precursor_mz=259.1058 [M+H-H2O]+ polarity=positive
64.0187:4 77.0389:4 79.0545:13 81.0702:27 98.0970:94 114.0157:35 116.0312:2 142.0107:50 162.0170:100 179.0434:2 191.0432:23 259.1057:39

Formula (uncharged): C12H15F3N2O2
What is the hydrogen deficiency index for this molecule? 5
Which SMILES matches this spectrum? FC(F)(F)c1ccc(C(=O)NCC2CCCC2O)[nH]1
MS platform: Bruker timsTOF Pro 2
Collision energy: stepped 20/40/60 eV
CCS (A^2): 155.0
